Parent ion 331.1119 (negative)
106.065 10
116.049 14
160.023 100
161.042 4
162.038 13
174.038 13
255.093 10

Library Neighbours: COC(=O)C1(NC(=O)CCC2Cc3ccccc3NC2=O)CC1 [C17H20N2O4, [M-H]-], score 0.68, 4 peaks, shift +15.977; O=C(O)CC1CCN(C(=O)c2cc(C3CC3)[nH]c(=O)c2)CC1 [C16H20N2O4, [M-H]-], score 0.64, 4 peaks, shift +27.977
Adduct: [M-H]-
Candidate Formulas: C16H22ClFO4 (+0.3 ppm), C17H20N2O3S (-0.9 ppm), C16H23Cl2FN2 (-9.2 ppm), C19H18F2O3 (-9.7 ppm); 74 CHNOPSFCl formulas within 10 ppm
Formula: C17H20N2O3S
Fragments: 174.038 C10H8NS-; 162.038 C9H8NS-; 160.023 C9H6NS-
Smiles: COCC1(C(=O)O)CCN(Cc2ncc(-c3ccccc3)s2)C1
Instrument: Bruker timsTOF Pro 2
Collision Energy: 40 eV
Ccs: 254.7
